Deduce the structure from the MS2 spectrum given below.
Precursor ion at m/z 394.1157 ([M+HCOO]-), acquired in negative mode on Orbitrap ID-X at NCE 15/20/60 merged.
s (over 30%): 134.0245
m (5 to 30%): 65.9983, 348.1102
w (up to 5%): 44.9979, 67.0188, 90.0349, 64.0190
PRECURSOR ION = C19H16N5O5-
FORMULA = C18H15N5O3
RDBE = 14
GROUPS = amide; pyridine; furan; pyrazole
SMILES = Cn1nc(-c2ccncc2)cc1CNC(=O)c1cc(-c2ccco2)on1
